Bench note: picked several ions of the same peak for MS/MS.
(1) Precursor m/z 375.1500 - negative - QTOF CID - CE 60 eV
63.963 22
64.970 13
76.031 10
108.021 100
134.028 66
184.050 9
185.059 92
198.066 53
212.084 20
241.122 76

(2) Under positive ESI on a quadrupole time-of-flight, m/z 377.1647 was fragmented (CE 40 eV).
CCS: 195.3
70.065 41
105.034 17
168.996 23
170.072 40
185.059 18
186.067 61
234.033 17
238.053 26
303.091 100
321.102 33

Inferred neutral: 376.1573 from 375.1500 as [M-H]-; 376.1574 from 377.1647 as [M+H]+
1. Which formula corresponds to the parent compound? C18H24N4O3S
2. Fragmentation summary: from the [M-H]- precursor, 212.084 C12H10N3O-; 134.028 C4H8NO2S-; 108.021 C4H2N3O-; 64.970 HO2S-; 63.963 O2S-
3. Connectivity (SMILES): CCC(C)n1nccc1NC(=O)c1cccc(S(=O)(=O)N2CCCC2)c1
